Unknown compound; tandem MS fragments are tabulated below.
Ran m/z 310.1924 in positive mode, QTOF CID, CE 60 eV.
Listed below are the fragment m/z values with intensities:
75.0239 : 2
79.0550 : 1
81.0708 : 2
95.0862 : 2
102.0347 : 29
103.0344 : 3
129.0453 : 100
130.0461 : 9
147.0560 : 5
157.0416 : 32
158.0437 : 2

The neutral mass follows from [M+H]+ as 310.1924 - 1.0073 = 309.1851 Da.
Candidates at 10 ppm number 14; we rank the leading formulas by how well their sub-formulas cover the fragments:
C19H23N3O +3.3 ppm, 93%
C12H20FN9 +8.3 ppm, 76%
C11H27N5O3S +5.4 ppm, 62%
C16H24FN3O2 -0.4 ppm, 39%
C19H23N3O accounts for m/z 157.0416 as C9H5N2O+, something the runner-up C12H20FN9 cannot do.
The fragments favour C19H23N3O (+3.3 ppm; RDBE 10).
Fragment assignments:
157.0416 C9H5N2O+, loss of C10H19N
129.0453 C8H5N2+, loss of C11H19NO
Hit: 5-[1-(propan-2-yl)-2-azaspiro[3.4]octane-2-carbonyl]quinoxaline, C19H23N3O, CC(C)C1N(C(=O)c2cccc3nccnc23)CC12CCCC2
